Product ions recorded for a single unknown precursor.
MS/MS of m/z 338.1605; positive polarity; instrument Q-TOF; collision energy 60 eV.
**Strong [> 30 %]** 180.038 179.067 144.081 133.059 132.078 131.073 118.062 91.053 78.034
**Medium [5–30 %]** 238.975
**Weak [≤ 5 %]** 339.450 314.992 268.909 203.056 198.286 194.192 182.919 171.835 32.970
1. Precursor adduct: [M+H]+
2. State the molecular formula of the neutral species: C18H19N5O2
3. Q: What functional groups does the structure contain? amide; aniline nitrogen; benzene ring; pyridine
4. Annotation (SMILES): C1(CNC(=O)c2cccn3c(=O)[nH]nc23)Cc2ccccc2N(C)C1
